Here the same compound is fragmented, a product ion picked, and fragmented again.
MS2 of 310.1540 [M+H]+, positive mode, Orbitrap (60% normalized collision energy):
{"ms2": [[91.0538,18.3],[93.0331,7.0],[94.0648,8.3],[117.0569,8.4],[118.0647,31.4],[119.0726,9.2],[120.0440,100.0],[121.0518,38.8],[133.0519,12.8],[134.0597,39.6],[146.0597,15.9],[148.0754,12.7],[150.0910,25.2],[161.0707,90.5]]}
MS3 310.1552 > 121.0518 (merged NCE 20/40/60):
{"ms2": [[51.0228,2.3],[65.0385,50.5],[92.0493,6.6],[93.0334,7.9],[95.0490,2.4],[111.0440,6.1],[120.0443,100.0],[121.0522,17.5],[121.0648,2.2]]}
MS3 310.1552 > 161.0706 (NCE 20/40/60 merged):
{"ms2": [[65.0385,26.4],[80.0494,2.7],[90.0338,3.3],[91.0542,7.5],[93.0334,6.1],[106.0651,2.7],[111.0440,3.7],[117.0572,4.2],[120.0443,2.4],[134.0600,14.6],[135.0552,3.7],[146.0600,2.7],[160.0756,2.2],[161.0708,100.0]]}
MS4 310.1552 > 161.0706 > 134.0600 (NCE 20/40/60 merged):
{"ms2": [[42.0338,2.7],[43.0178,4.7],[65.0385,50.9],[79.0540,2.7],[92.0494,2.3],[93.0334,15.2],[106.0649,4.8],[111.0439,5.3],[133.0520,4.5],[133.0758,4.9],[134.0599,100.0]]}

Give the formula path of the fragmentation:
C18H20N3O2+ -(C11H13N2O)-> C7H7NO+
C18H20N3O2+ -(C9H11NO)-> C9H9N2O+ -(CHN)-> C8H8NO+
formula: C18H19N3O2
smiles: COc1ccccc1N1CCN(c2nc3ccccc3o2)CC1
